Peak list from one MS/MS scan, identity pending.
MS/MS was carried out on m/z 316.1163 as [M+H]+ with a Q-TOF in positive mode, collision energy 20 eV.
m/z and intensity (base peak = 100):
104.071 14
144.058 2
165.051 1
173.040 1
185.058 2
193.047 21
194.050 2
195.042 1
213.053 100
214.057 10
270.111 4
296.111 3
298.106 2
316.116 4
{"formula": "C15H16F3NO3", "smiles": "CC(C(=O)O)N(C)C(=O)C1CC1c1ccccc1C(F)(F)F"}
